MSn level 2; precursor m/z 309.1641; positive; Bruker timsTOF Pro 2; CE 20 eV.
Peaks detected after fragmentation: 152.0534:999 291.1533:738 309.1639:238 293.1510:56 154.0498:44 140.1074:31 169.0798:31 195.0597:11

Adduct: [M+H]+
Neutral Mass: 308.1558
Neutral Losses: H2O (water) to 291.1533
Formula: C16H24N2O2S
Smiles: CC(NC(=O)CC1(O)CCCCC1)c1csc(C2CC2)n1
Name: N-[1-(2-cyclopropyl-1,3-thiazol-4-yl)ethyl]-2-(1-hydroxycyclohexyl)acetamide
